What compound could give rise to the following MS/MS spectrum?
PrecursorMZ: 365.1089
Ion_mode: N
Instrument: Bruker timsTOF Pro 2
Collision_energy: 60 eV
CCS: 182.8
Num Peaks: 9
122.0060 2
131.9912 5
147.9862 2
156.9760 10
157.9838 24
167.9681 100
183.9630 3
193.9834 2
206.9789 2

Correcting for [M-H]-, the parent compound comes out at 365.1089 + 1.0073 = 366.1162 Da.
120 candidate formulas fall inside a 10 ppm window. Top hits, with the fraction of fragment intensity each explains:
C16H19FN4O3S 0.0 ppm, 100%
C15H21ClF2N2O4 +1.1 ppm, 100%
C12H18N10S2 +1.2 ppm, 100%
C18H23ClN2O2S -1.9 ppm, 100%
Coverage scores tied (C18H23ClN2O2S, C12H18N10S2); formula set to C18H23ClN2O2S (-1.9 ppm, RDBE 8).
Identify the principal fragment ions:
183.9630 C7H3ClNOS-, loss of C11H19NO
167.9681 C7H3ClNS-, loss of C11H19NO2
157.9838 C6H5ClNS-, loss of C12H17NO2
156.9760 C9HOS-, loss of C9H21ClN2O
131.9912 C7H2NS-, loss of C11H20ClNO2
Spectrum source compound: CC1CC1CN(C(=O)CC1Sc2ccc(Cl)cc2NC1=O)C(C)C, C18H23ClN2O2S.
